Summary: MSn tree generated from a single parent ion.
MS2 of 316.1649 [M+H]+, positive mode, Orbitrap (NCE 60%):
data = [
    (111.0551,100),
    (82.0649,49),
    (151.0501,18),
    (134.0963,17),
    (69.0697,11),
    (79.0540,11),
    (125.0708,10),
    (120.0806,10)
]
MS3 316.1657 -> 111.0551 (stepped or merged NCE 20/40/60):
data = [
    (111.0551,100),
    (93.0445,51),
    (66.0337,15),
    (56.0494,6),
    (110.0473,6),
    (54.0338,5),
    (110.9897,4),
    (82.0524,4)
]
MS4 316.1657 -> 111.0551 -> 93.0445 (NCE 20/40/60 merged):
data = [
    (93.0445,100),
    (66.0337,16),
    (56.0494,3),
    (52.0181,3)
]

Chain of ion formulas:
C17H22N3O3+ -(C12H15NO2)-> C5H7N2O+ -(H2O)-> C5H5N2+
Formula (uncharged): C17H21N3O3. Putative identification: EiM08-38832. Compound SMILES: COc1ncccc1NC(=O)CC1(n2cccc2)CCOCC1.
